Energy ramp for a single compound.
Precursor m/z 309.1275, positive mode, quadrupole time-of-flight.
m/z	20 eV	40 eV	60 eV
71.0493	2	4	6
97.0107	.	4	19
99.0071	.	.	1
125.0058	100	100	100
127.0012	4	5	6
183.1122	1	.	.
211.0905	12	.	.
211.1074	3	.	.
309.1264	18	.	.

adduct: [M+H]+
formula: C15H20N2O3S
smiles: Cc1ccc(C(=O)N2CCN(C(=O)C3CCCO3)CC2)s1
